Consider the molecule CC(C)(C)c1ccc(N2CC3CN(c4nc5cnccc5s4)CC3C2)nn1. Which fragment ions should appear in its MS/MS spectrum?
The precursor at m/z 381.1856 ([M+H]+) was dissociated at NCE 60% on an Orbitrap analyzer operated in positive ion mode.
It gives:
122.084 [0.13]
137.017 [0.26]
137.107 [0.17]
164.028 [0.09]
164.118 [0.13]
178.043 [0.13]
178.134 [0.07]
202.043 [0.20]
202.134 [0.51]
204.059 [0.26]
216.059 [0.07]
216.150 [0.08]
218.165 [0.09]
219.083 [0.11]
245.086 [0.25]
245.176 [0.10]
246.094 [0.07]
325.123 [0.07]
365.154 [0.14]
381.186 [1.00]
